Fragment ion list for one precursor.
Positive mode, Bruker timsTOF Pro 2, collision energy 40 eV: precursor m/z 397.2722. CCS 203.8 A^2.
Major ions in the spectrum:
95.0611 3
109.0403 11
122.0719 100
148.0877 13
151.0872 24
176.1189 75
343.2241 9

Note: [M+H]+ assumed; M = 397.2722 - 1.0073 = 396.2649 Da.
Accurate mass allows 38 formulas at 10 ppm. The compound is C22H32N6O (+2.9 ppm, 10 rings plus double bonds).
Going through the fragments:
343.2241 C18H27N6O+, loss of C4H6
176.1189 C10H14N3+, loss of C12H19N3O
151.0872 C8H11N2O+, loss of C14H22N4
148.0877 C8H10N3+, loss of C14H23N3O
122.0719 C6H8N3+, loss of C16H25N3O
109.0403 C5H5N2O+, loss of C17H28N4
Proposed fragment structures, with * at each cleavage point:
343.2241 *N(C(=O)c1cc(C)n(C(C)C)n1)C1CCN(c2ccc(C)nn2)CC1
176.1189 *C1CCN(c2ccc(C)nn2)CC1
151.0872 *C(=O)c1cc(C)n(C(C)C)n1
109.0403 *C(=O)c1cc(C)n(*)n1
The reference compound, Cc1ccc(N2CCC(N(CC3CC3)C(=O)c3cc(C)n(C(C)C)n3)CC2)nn1, has the formula C22H32N6O.
